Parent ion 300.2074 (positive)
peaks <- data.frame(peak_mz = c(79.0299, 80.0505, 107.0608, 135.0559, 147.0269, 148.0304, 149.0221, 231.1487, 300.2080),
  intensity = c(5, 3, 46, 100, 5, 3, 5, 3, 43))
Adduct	[M+H-H2O]+
Formula	C18H27N3O2
Smiles	CC1(O)CCCCC1C1CCCN1C(=O)CCc1ccncn1
Instrument	Bruker timsTOF Pro 2
Collision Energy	20/40/60 eV combined
Ccs	167.7
